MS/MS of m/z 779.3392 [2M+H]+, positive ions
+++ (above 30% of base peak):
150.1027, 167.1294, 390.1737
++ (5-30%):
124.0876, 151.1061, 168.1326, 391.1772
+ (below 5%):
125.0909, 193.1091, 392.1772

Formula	C19H21F2N5O2
Fragments	390.1737 C19H22F2N5O2+; 167.1294 C8H15N4+; 150.1027 C8H12N3+
Smiles	c1(F)cc(N2CCC(C(=O)NC(C)c3nnc4n3CCCC4)C2=O)ccc1F
Instrument	Bruker timsTOF Pro 2
Collision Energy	60 eV
Ccs	262.8
